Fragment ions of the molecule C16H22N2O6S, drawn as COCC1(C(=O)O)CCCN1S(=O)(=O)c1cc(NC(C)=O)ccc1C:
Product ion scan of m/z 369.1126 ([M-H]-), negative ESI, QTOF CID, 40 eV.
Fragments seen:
m/z (Th) | Relative intensity
106.067 | 7
147.069 | 49
148.077 | 100
169.021 | 5
194.028 | 10
212.039 | 30
